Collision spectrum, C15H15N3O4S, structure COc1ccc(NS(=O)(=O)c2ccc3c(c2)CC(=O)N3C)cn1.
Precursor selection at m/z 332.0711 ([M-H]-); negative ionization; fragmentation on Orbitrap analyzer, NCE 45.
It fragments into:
+++, above 30% of base peak: m/z 210.022
++, 5-30%: m/z 146.061; 317.047
+, below 5%: m/z 173.071
